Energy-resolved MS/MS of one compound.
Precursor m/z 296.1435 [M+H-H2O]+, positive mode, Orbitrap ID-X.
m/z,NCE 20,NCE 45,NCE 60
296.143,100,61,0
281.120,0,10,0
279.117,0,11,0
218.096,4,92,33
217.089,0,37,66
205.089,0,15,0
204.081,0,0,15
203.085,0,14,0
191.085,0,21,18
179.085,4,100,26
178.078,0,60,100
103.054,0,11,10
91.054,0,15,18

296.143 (C22H18N+) rules the low-energy spectrum, and 178.078 (C14H10+) rules the high-energy one.
Formula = C22H19NO
Smiles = OC(Cc1c[nH]c2ccccc12)(c1ccccc1)c1ccccc1
